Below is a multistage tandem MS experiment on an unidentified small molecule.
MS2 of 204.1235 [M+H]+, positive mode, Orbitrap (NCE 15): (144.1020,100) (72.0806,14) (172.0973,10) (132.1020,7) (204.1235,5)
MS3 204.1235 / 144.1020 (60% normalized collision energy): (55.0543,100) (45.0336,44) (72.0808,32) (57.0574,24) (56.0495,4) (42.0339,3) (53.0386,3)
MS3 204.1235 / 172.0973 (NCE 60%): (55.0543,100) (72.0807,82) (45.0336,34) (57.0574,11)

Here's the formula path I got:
C9H18NO4+, minus C2H4O2 gives C7H14NO2+
C9H18NO4+, minus CH4O gives C8H14NO3+
{"formula": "C9H17NO4", "class": "Carboxylic acids and derivatives / Amino acids, peptides, and analogues", "smiles": "COC(=O)C(NC(=O)C(C)O)C(C)C", "name": "methyl 2-(2-hydroxypropanoylamino)-3-methylbutanoate"}
